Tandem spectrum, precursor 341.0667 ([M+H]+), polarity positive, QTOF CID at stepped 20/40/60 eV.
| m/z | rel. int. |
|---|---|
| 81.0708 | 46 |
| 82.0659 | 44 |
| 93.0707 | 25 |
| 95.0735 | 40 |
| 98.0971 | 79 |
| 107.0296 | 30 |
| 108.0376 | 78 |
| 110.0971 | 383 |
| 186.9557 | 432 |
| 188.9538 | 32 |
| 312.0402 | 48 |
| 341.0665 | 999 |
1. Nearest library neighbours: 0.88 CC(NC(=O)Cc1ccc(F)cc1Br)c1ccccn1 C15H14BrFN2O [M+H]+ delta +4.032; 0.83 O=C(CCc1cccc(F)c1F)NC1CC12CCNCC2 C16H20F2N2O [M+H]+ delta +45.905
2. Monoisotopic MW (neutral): 340.0587
3. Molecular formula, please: C15H18BrFN2O
4. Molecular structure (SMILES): O=C(Cc1cc(F)ccc1Br)NC1CC12CCNCC2
